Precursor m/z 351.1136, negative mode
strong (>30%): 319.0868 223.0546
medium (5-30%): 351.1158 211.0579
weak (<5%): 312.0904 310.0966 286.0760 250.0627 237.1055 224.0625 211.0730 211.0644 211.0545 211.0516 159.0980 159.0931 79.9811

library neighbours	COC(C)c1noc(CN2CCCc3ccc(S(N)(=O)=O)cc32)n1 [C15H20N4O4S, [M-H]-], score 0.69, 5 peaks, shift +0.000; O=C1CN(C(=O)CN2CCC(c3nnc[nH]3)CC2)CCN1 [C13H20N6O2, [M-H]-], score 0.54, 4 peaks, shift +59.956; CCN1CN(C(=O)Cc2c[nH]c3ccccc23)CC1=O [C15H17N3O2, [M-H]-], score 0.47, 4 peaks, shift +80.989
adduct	[M-H]-
formula	C15H20N4O4S
fragments	319.0868 C14H15N4O3S-, 223.0546 C10H11N2O2S-, 211.0545 C9H11N2O2S-, 211.0516 C12H7N2O2-
neutral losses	CH4O (methanol) to 319.0868
smiles	COCCc1noc(CN2CCCc3ccc(S(N)(=O)=O)cc32)n1
instrument	Bruker timsTOF Pro 2
collision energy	20 eV
ccs	181.5
